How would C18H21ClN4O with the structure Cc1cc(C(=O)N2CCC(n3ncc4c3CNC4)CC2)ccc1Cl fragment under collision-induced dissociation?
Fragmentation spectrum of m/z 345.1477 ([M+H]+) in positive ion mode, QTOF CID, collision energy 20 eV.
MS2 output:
m/z (Th);rel. int.
122.072;0.030
153.011;0.526
176.119;0.274
234.069;0.147
236.084;0.240
316.122;0.052
345.149;1.000
